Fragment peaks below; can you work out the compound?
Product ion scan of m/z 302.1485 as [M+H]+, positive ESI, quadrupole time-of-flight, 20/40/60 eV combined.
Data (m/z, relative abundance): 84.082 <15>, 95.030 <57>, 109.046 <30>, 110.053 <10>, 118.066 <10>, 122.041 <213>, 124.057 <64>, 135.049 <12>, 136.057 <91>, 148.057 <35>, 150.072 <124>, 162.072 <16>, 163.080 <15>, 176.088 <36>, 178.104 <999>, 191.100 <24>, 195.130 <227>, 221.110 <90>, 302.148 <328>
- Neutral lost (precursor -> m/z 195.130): C6H2FN
- Write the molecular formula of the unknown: C14H18F3N3O
- Degrees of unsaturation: 6
- Notes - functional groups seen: aniline nitrogen, urea, benzene ring, piperidine, aryl fluoride
- Structure, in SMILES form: O=C(NCC(F)F)NC1CCCN(c2ccccc2F)C1
